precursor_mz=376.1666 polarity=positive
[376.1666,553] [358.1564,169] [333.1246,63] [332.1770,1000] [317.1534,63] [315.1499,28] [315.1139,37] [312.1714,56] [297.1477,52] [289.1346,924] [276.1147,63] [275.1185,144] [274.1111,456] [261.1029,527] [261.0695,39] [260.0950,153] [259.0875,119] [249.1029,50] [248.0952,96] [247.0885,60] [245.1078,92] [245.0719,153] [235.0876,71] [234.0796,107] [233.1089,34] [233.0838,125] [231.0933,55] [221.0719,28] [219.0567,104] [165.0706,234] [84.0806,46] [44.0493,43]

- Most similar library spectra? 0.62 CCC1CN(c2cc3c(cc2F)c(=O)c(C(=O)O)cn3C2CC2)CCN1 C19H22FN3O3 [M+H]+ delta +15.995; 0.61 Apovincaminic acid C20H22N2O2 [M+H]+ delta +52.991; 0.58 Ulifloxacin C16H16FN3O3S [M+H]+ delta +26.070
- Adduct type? [M+H]+
- Provide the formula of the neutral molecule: C19H22FN3O4
- Top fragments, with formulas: 332.1770 C18H23FN3O2+, 289.1346 C16H18FN2O2+, 261.1029 C14H14FN2O2+
- Which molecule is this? Gatifloxacin
- Structure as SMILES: COc1c(N2CCNC(C)C2)c(F)cc2c(=O)c(C(=O)O)cn(C3CC3)c12
- Instrument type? Orbitrap ID-X
- Energy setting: 30% (normalized)
